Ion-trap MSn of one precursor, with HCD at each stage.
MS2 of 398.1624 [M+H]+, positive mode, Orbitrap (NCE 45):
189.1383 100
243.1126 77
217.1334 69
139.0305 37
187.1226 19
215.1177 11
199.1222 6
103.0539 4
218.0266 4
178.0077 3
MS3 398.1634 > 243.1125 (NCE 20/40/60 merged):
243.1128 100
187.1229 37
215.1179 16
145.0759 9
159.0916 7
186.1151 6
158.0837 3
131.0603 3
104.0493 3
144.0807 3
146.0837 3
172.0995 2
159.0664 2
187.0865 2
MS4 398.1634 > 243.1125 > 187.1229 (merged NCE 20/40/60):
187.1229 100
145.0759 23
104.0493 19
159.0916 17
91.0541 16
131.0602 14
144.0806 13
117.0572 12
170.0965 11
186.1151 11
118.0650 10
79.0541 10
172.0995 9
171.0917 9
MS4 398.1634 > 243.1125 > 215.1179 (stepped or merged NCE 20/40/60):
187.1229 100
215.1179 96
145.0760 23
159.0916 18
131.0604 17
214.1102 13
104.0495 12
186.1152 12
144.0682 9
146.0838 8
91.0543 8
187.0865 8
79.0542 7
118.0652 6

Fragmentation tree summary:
C22H25ClN3O2+ -(C8H10ClN)-> C14H15N2O2+ -(C2O2)-> C12H15N2+
C22H25ClN3O2+ -(C8H10ClN)-> C14H15N2O2+ -(CO)-> C13H15N2O+
Proposed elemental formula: C22H24ClN3O2
Elucidated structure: CN1C(=O)C2CCCCN2c2ccc(C(=O)NCCc3ccc(Cl)cc3)cc21
Which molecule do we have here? N-[2-(4-CHLOROPHENYL)ETHYL]-5-METHYL-6-OXO-5H,6H,6AH,7H,8H,9H,10H-PYRIDO[1,2-A]QUINOXALINE-3-CARBOXAMIDE
